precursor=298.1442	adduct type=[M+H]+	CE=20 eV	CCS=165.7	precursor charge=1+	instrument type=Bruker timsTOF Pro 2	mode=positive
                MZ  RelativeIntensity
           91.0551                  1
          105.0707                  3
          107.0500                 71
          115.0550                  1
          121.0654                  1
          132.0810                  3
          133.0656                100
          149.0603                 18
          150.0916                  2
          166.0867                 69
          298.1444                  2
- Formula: C18H19NO3
- Ion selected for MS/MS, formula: C18H20NO3+
- Which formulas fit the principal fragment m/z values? 166.0867 C9H12NO2+, 149.0603 C9H9O2+, 133.0656 C9H9O+, 132.0810 C9H10N+, 107.0500 C7H7O+, 105.0707 C8H9+
- Rings/DBs: 10
- In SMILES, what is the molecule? O=C(CCc1ccc(O)cc1)NC1c2ccccc2CC1O
